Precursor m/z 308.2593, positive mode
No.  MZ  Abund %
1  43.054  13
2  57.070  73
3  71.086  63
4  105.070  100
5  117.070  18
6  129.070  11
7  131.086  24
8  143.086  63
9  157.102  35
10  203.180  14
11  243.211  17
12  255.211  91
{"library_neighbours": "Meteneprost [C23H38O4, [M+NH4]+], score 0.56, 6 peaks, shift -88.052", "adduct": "[M+H]+", "formula": "C19H33NO2", "fragments": "255.211 C19H27+, 105.070 C8H9+, 57.070 C4H9+", "class": "Amines", "smiles": "C(C)CCCCCCc1ccc(CCC(N)(CO)CO)cc1", "name": "Fingolimod", "instrument": "Orbitrap ID-X", "collision_energy": "NCE 30%"}
